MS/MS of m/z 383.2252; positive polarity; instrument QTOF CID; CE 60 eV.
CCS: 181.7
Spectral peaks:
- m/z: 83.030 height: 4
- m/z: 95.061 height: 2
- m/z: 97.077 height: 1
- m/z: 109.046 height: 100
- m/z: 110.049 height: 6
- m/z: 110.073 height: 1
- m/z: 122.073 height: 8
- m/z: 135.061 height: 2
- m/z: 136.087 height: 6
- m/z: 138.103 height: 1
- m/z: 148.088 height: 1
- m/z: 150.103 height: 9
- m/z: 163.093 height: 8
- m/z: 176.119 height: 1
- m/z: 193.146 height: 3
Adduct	[M+H]+
Neutral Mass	382.2169
Formula	C22H27FN4O
Groups	amide, aniline nitrogen, benzene ring, aryl fluoride
Smiles	c1ccc(C2(C(=O)N3CCCN(c4ccc(C)nn4)CC3)CCCC2)cc1F
